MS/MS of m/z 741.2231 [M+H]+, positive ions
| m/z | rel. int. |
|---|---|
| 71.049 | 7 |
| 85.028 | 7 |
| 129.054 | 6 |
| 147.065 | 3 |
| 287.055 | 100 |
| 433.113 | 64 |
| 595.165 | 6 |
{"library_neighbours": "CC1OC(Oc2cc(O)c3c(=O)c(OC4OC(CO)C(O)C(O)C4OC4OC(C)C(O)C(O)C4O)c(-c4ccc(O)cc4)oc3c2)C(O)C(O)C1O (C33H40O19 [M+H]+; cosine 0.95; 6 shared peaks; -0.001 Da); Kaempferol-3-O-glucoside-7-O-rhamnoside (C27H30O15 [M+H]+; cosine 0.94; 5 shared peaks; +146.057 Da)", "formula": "C33H40O19", "class": "Flavonoids", "np_class": "Shikimates and Phenylpropanoids > Flavonoids", "smiles": "CC1OC(OCC2OC(Oc3c(-c4ccc(O)cc4)oc4cc(OC5OC(C)C(O)C(O)C5O)cc(O)c4c3=O)C(O)C(O)C2O)C(O)C(O)C1O", "name": "Robinin", "instrument": "Orbitrap ID-X", "collision_energy": "NCE 15/20/60 merged"}
